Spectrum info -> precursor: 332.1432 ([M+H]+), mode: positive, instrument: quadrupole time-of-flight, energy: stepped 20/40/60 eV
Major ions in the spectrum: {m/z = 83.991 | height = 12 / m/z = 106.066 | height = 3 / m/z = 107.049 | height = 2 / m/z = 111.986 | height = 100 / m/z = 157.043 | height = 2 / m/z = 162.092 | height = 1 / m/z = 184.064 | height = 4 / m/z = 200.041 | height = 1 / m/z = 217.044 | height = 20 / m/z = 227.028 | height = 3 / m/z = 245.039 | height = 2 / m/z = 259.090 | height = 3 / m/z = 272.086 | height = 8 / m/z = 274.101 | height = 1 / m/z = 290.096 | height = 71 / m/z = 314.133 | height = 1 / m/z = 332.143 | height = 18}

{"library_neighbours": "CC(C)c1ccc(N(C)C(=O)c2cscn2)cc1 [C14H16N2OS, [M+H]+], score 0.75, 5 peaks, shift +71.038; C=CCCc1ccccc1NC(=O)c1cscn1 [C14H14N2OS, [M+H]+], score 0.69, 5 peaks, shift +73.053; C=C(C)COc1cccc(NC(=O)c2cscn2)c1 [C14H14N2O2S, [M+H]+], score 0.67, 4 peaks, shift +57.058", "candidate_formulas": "C9H23ClFN7OS (+0.6 ppm), C17H21N3O2S (+1.4 ppm), C12H21F4N3OS (+5.4 ppm), C10H24ClFN5O2P (+5.8 ppm), C19H19F2NO2 (-7.4 ppm); 51 CHNOPSFCl formulas within 10 ppm", "formula": "C17H21N3O2S", "smiles": "CC(C)N(C(=O)c1cscn1)c1ccc(CC(=O)N(C)C)cc1"}
